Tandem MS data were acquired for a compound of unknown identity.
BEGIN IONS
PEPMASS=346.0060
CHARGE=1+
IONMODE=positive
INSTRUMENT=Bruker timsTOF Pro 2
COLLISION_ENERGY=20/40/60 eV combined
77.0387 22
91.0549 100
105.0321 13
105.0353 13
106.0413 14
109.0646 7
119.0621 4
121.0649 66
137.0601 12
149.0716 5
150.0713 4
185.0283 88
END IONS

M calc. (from [M+H]+): 346.0060 - 1.0073 = 344.9987 Da
Of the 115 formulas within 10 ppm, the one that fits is C14H13Cl2NO3S (-1.7 ppm, RDBE 8).
Annotated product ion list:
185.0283 C8H9O3S+, loss of C6H5Cl2N
121.0649 C8H9O+, loss of C6H5Cl2NO2S
109.0646 C7H9O+, loss of C7H5Cl2NO2S
105.0321 C7H5O+, loss of C7H9Cl2NO2S
91.0549 C7H7+, loss of C7H7Cl2NO3S
77.0387 C6H5+, loss of C8H9Cl2NO3S; phenyl
Fragment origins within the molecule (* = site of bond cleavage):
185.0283 *S(=O)(=O)c1ccc(OC)c(C)c1
121.0649 *c1ccc(OC)c(C)c1
91.0549 *c1ccc(*)c(C)c1
The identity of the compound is COc1ccc(S(=O)(=O)Nc2cccc(Cl)c2Cl)cc1C, formula C14H13Cl2NO3S.
